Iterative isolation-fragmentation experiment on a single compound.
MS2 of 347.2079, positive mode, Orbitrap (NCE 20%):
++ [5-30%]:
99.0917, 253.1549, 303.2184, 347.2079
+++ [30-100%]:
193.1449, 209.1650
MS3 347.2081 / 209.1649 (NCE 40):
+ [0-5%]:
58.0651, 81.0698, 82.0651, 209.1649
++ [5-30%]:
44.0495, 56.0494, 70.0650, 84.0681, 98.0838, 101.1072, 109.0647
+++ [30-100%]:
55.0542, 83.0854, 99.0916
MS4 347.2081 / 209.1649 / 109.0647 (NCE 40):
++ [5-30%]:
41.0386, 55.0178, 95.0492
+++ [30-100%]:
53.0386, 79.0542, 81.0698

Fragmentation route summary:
C18H27N4O3+, minus C6H6N2O2 gives C12H21N2O+, minus C5H12N2 gives C7H9O+
adduct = [M+H]+
formula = C18H26N4O3
smiles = O=C(O)C(C(=O)N1CCN(CCc2cnccn2)CC1)C1CCCC1
